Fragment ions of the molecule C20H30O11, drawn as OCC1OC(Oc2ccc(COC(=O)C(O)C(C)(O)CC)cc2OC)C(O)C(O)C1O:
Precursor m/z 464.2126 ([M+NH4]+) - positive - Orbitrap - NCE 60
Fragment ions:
m/z (Th) = 94.0411 122.0360 137.0596
RA = 0.026 0.075 1.000
